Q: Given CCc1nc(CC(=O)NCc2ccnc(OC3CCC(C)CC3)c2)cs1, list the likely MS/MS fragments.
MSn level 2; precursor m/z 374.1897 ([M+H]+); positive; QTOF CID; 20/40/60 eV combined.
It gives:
M/Z | 374.1912 | 278.0977 | 260.0866 | 154.0329 | 126.0379 | 125.0717 | 108.0451 | 80.0501 | 70.9956
Abund | 3 | 100 | 4 | 14 | 33 | 18 | 5 | 4 | 2
assignment | C20H28N3O2S+ | C13H16N3O2S+ | C13H14N3OS+ | C7H8NOS+ | C6H8NS+ | C6H9N2O+ | C6H6NO+ | C5H6N+ | -
Ion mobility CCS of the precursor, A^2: 195.1
